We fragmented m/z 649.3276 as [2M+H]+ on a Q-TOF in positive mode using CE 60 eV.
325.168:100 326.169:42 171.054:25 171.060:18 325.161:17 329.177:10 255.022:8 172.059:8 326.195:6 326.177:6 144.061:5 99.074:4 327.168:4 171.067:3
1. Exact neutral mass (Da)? 324.1586
2. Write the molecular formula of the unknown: C18H20N4O2
3. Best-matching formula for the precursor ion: C36H41N8O4+
4. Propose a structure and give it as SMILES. O=C(NCC1CC(=O)N(C2CC2)C1)c1cccc(-n2ccnc2)c1
5. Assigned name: N-[(1-cyclopropyl-5-oxopyrrolidin-3-yl)methyl]-3-(1H-imidazol-1-yl)benzamide
